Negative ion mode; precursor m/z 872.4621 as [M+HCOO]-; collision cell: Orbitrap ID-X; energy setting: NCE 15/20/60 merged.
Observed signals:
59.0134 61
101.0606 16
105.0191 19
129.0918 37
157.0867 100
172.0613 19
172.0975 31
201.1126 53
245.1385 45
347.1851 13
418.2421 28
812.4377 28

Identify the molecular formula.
C42H69NO15
Structure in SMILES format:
C(C)(=O)OC1CC(=O)OC(C)CC=CC=CC(O)C(C)CC(CC=O)C(OC2OC(C)C(OC3CC(C)(O)C(OC(=O)CC(C)C)C(C)O3)C(N(C)C)C2O)C1OC
Substance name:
josamycin
